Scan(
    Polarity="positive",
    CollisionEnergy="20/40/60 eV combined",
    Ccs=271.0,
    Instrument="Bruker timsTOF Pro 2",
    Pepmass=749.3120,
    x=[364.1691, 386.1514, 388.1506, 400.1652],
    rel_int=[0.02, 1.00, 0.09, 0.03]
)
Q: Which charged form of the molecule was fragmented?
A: [2M+Na]+
Q: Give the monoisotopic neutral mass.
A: 363.1617
Q: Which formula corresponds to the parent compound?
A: C18H25N3O3S
